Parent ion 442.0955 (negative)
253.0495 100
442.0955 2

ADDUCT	[M-H]-
CANDIDATE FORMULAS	C12H25ClF2N3O8P (-1.8 ppm), C22H21NO7S (-2.5 ppm), C18H17N7O5S (+3.6 ppm); 140 CHNOPSFCl formulas within 5 ppm
FORMULA	C22H21NO7S
FRAGMENTS	253.0495 C15H9O4-
CLASS	Phenylpropanoids and polyketides / Flavonoids
SMILES	C(CCSC)(NC(=O)COc1cc(O)c2c(=O)cc(-c3ccccc3)oc2c1)C(=O)O
INSTRUMENT	Orbitrap ID-X
COLLISION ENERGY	20% (normalized)
